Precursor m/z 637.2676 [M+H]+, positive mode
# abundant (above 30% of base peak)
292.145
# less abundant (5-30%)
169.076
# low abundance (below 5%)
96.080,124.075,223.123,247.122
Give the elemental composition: C32H35F3N8OS. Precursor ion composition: C32H36F3N8OS+. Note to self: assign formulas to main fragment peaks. 292.145 C18H18N3O+; 96.080 C6H10N+. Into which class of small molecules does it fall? Organoheterocyclic compounds > Indoles and derivatives > N-alkylindoles. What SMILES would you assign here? s1c(CC(F)(F)F)cc2c(NC3CCN(Cc4ccc5c(cc(C#N)n5CC56CC(NC=O)(C5)C6)c4C)CC3)nc(NC)nc12. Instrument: Orbitrap ID-X. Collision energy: 30% (normalized).
